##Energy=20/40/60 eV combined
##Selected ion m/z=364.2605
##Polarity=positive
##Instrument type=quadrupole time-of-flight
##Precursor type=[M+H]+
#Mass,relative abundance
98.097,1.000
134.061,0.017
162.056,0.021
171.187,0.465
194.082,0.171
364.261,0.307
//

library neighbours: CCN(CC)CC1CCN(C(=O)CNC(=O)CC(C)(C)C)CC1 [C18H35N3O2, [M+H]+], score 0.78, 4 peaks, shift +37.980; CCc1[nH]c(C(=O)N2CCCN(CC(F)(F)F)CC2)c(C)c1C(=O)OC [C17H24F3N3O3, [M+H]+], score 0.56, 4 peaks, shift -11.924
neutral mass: 363.2522
formula: C20H33N3O3
smiles: CCc1[nH]c(C(=O)N2CCC(CN(C)C(C)C)CC2)c(C)c1C(=O)OC
name: methyl 2-ethyl-4-methyl-5-(4-{[methyl(propan-2-yl)amino]methyl}piperidine-1-carbonyl)-1H-pyrrole-3-carboxylate
